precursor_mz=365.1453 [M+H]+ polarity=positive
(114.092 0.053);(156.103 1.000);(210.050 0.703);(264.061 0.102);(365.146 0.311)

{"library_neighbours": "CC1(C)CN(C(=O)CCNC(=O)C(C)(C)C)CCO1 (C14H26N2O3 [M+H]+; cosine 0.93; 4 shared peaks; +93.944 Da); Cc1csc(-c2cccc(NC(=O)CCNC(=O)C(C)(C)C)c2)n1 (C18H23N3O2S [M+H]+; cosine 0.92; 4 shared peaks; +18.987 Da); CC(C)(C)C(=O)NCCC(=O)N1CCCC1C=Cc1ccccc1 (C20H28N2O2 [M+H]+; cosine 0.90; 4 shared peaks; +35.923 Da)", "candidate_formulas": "C16H26ClFN2O2S (-2.0 ppm), C17H21FN4O2S (+3.0 ppm), C11H21ClF4N6O (-5.8 ppm); 98 CHNOPSFCl formulas within 10 ppm", "formula": "C17H21FN4O2S", "precursor_ion": "C17H22FN4O2S+", "fragments": "264.061 C12H11FN3OS+, 210.050 C9H9FN3S+, 156.103 C8H14NO2+, 114.092 C6H12NO+", "smiles": "CC(C)(C)C(=O)NCCC(=O)Nc1nnc(Cc2cccc(F)c2)s1", "instrument": "Bruker timsTOF Pro 2", "collision_energy": "20 eV", "ccs": "188.3"}
